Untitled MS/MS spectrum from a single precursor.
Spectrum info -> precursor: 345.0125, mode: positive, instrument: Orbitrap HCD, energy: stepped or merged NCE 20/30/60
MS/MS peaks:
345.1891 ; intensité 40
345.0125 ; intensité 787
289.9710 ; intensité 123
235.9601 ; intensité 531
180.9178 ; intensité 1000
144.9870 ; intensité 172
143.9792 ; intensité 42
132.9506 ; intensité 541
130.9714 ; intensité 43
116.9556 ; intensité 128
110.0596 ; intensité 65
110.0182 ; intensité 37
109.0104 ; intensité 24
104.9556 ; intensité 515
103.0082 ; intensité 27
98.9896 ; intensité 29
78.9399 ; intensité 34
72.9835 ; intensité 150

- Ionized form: [M+H]+
- Formula: C13H13ClN2O3S2
- Which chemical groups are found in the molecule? sulfonamide, pyridine, thiophene, aryl chloride
- Structure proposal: Cc1cc(OC2CN(S(=O)(=O)c3ccc(Cl)s3)C2)ccn1
